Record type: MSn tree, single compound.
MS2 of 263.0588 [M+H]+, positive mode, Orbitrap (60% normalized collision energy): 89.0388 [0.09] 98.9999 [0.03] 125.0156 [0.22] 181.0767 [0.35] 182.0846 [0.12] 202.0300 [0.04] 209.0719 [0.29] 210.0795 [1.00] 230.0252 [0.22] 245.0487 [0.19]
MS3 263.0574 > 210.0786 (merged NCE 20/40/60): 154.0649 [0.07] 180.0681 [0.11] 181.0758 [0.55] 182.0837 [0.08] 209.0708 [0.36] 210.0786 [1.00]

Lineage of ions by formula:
C13H12ClN2O2+ -(ClH2O)-> C13H10N2O+
Question: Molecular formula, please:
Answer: C13H11ClN2O2
Question: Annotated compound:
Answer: Clonixin
Question: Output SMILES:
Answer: Cc1c(Cl)cccc1Nc1ncccc1C(=O)O
